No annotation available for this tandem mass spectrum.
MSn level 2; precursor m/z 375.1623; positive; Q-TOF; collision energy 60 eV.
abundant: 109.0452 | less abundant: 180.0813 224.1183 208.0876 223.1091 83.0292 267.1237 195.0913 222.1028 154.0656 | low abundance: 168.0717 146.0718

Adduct [M+H]+ -> M = 375.1623 - 1.0073 = 374.1550 Da
Formula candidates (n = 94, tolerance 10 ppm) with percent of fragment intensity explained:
C19H20F2N4O2 -1.1 ppm, 100%
C22H19FN4O +2.0 ppm, 100%
C12H20F2N10S -2.9 ppm, 100%
C12H17F3N10O +3.0 ppm, 100%
C22H19FN4O and C19H20F2N4O2 tie on the fragments. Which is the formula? C22H19FN4O (+2.0 ppm, RDBE 15).
Interpretation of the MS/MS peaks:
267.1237 C15H15N4O+, loss of C7H5F
224.1183 C14H14N3+, loss of C8H6FNO
222.1028 C14H12N3+, loss of C8H8FNO
146.0718 C8H8N3+, loss of C14H12FNO
109.0452 C7H6F+, loss of C15H14N4O; fluorobenzyl
Substructures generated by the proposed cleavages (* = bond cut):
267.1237 *NC(=O)c1cc(-c2ccccc2)nc2c1c(C)nn2C
224.1183 *c1cc(-c2ccccc2)nc2c1c(C)nn2C
222.1028 *c1cc(-c2ccccc2)nc2c1c(C)nn2C
146.0718 *c1cc(*)c2c(C)nn(C)c2n1
The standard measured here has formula C22H19FN4O and structure Cc1nn(C)c2nc(-c3ccccc3)cc(C(=O)NCc3ccc(F)cc3)c12.
